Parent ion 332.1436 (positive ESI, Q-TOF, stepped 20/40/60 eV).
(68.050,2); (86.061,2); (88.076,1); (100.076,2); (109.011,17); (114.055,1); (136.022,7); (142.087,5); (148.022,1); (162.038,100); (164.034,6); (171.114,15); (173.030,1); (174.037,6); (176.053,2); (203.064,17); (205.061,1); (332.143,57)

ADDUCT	[M+H]+
FORMULA	C17H21N3O2S
SMILES	O=C(CCN1CC(c2nc3ccccc3s2)C1)N1CCOCC1
